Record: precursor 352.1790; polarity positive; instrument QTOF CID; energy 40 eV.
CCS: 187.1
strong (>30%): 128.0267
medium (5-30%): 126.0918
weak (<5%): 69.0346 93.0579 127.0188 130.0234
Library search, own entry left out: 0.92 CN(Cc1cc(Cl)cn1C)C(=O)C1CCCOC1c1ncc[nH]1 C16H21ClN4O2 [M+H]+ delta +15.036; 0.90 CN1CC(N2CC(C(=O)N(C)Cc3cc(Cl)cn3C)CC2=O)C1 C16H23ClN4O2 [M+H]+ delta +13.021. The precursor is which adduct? [M+H]+. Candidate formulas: C18H26ClN3O2 (+1.1 ppm), C12H26F4N3O2P (+5.3 ppm), C11H23ClFN9O (+5.4 ppm), C13H26FN5O3S (-6.6 ppm); 40 CHNOPSFCl formulas within 10 ppm. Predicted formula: C18H26ClN3O2. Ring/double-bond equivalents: 7. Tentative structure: CN(Cc1cc(Cl)cn1C)C(=O)C1CCC(NC(=O)C2CC2)CC1.
